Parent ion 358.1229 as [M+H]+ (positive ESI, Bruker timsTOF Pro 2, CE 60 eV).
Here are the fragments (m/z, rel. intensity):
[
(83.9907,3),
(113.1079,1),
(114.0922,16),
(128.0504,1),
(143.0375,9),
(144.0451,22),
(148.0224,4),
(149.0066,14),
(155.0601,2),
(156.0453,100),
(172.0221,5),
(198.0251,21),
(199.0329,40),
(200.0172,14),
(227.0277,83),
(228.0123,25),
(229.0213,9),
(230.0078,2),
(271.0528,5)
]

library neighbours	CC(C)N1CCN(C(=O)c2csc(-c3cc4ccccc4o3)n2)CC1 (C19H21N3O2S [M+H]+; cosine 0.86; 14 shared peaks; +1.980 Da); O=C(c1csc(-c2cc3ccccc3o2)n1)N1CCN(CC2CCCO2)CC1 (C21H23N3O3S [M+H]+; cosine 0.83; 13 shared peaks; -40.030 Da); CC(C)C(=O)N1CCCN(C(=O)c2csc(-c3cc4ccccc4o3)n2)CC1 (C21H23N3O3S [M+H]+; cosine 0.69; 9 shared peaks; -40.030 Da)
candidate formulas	C18H19N3O3S (+2.6 ppm), C10H23N5O5S2 (+4.4 ppm), C17H22Cl2FN3 (-5.2 ppm), C14H23Cl2F2N3O (-8.4 ppm); 86 CHNOPSFCl formulas within 10 ppm
formula	C18H19N3O3S
fragments	229.0213 C12H7NO2S+, 228.0123 C12H6NO2S+, 227.0277 C12H7N2OS+, 200.0172 C11H6NOS+, 199.0329 C11H7N2S+, 198.0251 C11H6N2S+, 172.0221 C10H6NS+, 114.0922 C6H12NO+
smiles	CC(C)C(=O)NCCNC(=O)c1csc(-c2cc3ccccc3o2)n1
